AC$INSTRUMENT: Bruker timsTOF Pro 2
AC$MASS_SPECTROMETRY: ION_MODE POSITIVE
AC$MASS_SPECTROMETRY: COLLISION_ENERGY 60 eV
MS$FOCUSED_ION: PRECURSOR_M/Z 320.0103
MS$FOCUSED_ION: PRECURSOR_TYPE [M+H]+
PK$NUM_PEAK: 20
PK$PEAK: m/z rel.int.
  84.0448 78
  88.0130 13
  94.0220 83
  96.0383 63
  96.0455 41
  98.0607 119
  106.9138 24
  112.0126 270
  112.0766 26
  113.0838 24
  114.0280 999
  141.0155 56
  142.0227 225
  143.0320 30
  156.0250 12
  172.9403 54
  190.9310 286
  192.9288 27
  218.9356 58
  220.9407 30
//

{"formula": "C12H12BrF2NO2", "smiles": "O=C(COc1c(F)cc(F)cc1Br)NCC1CC1", "name": "2-(2-bromo-4,6-difluorophenoxy)-N-(cyclopropylmethyl)acetamide"}
